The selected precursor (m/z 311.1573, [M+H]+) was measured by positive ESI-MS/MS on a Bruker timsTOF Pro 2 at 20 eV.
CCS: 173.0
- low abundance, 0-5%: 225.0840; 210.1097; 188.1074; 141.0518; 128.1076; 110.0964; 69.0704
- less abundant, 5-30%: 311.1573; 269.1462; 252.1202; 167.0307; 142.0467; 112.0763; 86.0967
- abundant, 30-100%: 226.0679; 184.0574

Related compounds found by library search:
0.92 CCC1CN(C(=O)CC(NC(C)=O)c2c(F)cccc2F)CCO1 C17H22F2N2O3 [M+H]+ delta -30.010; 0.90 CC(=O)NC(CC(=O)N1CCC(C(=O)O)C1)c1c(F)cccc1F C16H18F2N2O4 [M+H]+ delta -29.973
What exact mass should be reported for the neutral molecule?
310.1493
Formula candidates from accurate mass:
C16H20F2N2O2 (+2.4 ppm), C11H20F6N2O (+6.6 ppm), C18H27ClS (-7.0 ppm), C9H17F3N8O (+7.4 ppm); 27 CHNOPSFCl formulas within 10 ppm
What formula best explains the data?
C16H20F2N2O2
Which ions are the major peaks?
226.0679 C11H10F2NO2+; 184.0574 C9H8F2NO+; 142.0467 C7H6F2N+
Which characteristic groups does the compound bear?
amide; benzene ring; aryl fluoride
Can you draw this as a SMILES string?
Fc1cccc(F)c1C(CC(=O)NC1CCCC1)NC(C)=O
